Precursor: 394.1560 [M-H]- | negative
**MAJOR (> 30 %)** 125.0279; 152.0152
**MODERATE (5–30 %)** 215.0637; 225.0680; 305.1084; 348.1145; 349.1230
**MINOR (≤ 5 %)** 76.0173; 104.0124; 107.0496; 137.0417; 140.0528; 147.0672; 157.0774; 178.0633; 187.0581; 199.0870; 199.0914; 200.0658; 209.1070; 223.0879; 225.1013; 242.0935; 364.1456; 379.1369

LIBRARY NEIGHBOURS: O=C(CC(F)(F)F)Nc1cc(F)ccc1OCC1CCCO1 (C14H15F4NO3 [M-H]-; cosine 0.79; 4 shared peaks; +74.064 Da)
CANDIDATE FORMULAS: C12H28F3N5O2S2 (-0.9 ppm), C18H21N9S (-2.0 ppm), C22H22FN3O3 (-3.1 ppm), C17H25F4N3OS (-5.5 ppm), C18H26N3O5P (+5.7 ppm); 99 CHNOPSFCl formulas within 10 ppm
FORMULA: C22H22FN3O3
PRECURSOR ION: C22H21FN3O3-
FRAGMENTS: 348.1145 C20H15FN3O2-, 199.0870 C12H11N2O-, 152.0152 C7H3FNO2-, 125.0279 C6H4FNO-, 107.0496 C7H7O-
SMILES: COc1ccc(NC(=O)C2CCOC2c2ccnn2Cc2ccccc2)cc1F
NAME: (2S,3S)-2-(1-benzyl-1H-pyrazol-5-yl)-N-(3-fluoro-4-methoxyphenyl)oxolane-3-carboxamide
INSTRUMENT: Bruker timsTOF Pro 2
COLLISION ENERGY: 40 eV
CCS: 205.3
